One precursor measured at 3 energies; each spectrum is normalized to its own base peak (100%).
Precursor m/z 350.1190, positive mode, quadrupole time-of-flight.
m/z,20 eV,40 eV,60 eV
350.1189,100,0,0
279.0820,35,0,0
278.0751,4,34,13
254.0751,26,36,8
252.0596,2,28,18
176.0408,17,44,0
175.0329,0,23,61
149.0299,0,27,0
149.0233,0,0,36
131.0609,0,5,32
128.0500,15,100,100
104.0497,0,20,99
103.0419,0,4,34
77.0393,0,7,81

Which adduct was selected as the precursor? [M+H]+
Fragmentation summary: 254.0751 C14H12N3S+; 252.0596 C14H10N3S+; 175.0329 C9H7N2S+; 77.0393 C6H5+
Chemical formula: C17H15N7S
Structural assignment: Cn1nnc(CSc2nnc(-c3ccccc3)n2-c2ccccc2)n1
